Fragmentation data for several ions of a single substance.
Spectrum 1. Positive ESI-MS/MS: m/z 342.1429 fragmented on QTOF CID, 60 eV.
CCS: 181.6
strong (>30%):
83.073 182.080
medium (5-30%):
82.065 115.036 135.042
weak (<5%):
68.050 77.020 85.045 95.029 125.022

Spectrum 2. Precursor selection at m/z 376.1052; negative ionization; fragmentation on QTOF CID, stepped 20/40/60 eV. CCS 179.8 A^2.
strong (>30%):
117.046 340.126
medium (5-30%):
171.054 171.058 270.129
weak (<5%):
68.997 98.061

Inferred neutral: 341.1356 from 342.1429 as [M+H]+; 341.1358 from 376.1052 as [M+Cl]-
FORMULA	C16H18F3N3O2
FRAGMENTS	from the [M+Cl]- precursor, 340.126 C16H17F3N3O2-; 171.054 C10H7N2O-; 117.046 C7H5N2-
NAME	N-(4-cyanophenyl)-3-[2-(2,2,2-trifluoro-1-hydroxyethyl)pyrrolidin-1-yl]propanamide
SMILES	N#Cc1ccc(NC(=O)CCN2CCCC2C(O)C(F)(F)F)cc1
